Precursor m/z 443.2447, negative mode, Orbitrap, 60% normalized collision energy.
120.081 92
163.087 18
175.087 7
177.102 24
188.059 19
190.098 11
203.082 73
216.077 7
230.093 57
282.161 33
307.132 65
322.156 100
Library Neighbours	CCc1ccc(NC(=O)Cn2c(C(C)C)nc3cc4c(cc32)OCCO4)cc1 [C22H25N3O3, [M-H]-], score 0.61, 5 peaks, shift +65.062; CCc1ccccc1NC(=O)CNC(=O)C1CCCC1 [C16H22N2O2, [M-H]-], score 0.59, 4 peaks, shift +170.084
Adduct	[M-H]-
Candidate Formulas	C23H37FO7 (-0.8 ppm), C27H32N4O2 (-1.2 ppm), C14H37ClN10O2S (+2.2 ppm), C22H35F3N4S (-3.3 ppm), C23H41Cl2F3 (-4.0 ppm); 53 CHNOPSFCl formulas within 5 ppm
Formula	C27H32N4O2
Smiles	Cc1ccc(NC(=O)Cn2c(C(C)C)nc3c(c2=O)CN(Cc2ccccc2)CC3)cc1C
